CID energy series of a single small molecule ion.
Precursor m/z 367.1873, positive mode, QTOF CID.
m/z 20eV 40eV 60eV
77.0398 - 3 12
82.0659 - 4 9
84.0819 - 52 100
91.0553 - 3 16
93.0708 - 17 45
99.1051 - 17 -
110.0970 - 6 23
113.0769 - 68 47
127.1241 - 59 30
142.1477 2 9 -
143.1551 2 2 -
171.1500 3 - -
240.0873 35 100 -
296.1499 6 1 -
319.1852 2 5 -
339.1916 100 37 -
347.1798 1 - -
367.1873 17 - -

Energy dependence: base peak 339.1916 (C15H29F2N2O2S+) at low CE -> 84.0819 (C5H10N+) at high CE.
adduct	[M+H]+
fragments	339.1916 C15H29F2N2O2S+; 240.0873 C9H16F2NO2S+; 127.1241 C7H15N2+; 113.0769 C7H10F+; 110.0970 C7H12N+; 99.1051 C6H13N+; 84.0819 C5H10N+
formula	C16H28F2N2O3S
smiles	CC(C)CC1C(=O)NCCCN1S(=O)(=O)CC1CCCCC1(F)F
